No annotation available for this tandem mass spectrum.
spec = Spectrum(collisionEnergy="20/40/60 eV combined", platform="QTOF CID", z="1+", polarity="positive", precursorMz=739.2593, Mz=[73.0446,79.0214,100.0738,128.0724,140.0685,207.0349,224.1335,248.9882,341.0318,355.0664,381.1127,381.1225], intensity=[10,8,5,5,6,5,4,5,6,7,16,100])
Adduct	[2M+Na]+
Formula	C16H20F2N2O5
Groups	carboxylic acid, amide, tertiary amine, benzene ring, morpholine, aryl fluoride
Smiles	CN(CC(=O)O)CC1CN(C(=O)COc2ccc(F)cc2F)CCO1
